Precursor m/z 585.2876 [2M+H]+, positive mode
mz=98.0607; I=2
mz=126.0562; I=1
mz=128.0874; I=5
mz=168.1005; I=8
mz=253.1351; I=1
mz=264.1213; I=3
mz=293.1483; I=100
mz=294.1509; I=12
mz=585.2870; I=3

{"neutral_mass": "292.1399", "formula": "C13H19F3N2O2", "precursor_ion": "C26H39F6N4O4+", "fragments": "168.1005 C7H13F3N+; 128.0874 C7H11FN+", "groups": "amide, lactam, pyrrolidine, trifluoromethyl", "name": "5-[2,2-dimethyl-3-(trifluoromethyl)pyrrolidine-1-carbonyl]piperidin-2-one", "smiles": "CC1(C)C(C(F)(F)F)CCN1C(=O)C1CCC(=O)NC1", "instrument": "Bruker timsTOF Pro 2", "collision_energy": "20/40/60 eV combined", "ccs": "226.0"}
